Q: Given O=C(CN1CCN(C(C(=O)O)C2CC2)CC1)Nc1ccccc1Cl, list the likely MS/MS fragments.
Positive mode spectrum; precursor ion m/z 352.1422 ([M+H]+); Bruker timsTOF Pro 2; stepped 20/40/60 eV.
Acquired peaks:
70.0659 45 C4H8N+
83.0612 62 C4H7N2+
84.0687 20 C4H8N2+
97.0768 143 C5H9N2+
98.0844 542 C5H10N2+
99.0919 214 C5H11N2+
110.0968 30 C7H12N+
111.0927 25 C6H11N2+
123.0922 29 C7H11N2+
138.1156 73 C8H14N2+
140.0265 22 C7H7ClN+
151.1237 55 C9H15N2+
153.1391 67 C9H17N2+
197.1289 444 C10H17N2O2+
251.0825 37
254.1060 44 C12H17ClN3O+
306.1378 338 C16H21ClN3O+
352.1431 999 C17H23ClN3O3+
